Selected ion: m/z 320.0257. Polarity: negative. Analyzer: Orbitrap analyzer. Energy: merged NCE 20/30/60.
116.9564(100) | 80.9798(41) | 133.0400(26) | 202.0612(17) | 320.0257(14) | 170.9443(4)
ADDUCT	[M-H]-
NEUTRAL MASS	321.0339
CANDIDATE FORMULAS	C15H4F5N3 (+1.4 ppm), C13H14Cl2FNO3 (-1.6 ppm), C8H12F4N3O2PS (+1.8 ppm), C14H12ClN3O2S (-2.8 ppm), C8H17Cl2N3O4S (+4.0 ppm); 42 CHNOPSFCl formulas within 5 ppm
FORMULA	C14H12ClN3O2S
PRECURSOR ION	C14H11ClN3O2S-
FRAGMENTS	202.0612 C10H8N3O2-; 133.0400 C7H5N2O-; 116.9564 C4H2ClS-; 80.9798 C4HS-
SMILES	O=C(NCCn1cc(-c2ccoc2)cn1)c1ccc(Cl)s1
